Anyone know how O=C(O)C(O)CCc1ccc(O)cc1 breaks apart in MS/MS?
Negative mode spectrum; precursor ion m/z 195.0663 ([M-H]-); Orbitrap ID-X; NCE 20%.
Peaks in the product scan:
195.0657 | 100.0; 149.0605 | 55.7; 147.0451 | 3.2
